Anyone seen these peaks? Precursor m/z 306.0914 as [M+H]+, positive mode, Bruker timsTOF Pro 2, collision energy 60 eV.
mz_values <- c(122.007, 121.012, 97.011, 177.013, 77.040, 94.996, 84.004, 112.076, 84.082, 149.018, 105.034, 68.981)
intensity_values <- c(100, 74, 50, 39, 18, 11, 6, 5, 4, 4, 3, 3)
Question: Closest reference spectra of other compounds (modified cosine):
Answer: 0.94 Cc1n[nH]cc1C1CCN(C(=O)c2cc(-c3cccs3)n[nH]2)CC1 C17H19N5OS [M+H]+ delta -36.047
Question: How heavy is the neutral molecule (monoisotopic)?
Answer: 305.0834
Question: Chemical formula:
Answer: C14H15N3O3S
Question: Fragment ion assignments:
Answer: 177.013 C8H5N2OS+; 84.004 C4H4S+; 77.040 C6H5+
Question: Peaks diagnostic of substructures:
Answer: 84.082 = tetrahydropyridinium (piperidine type)
Question: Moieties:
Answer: carboxylic acid; amide; piperidine; thiophene; pyrazole
Question: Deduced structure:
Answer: O=C(O)C1CCN(C(=O)c2cc(-c3cccs3)[nH]n2)CC1
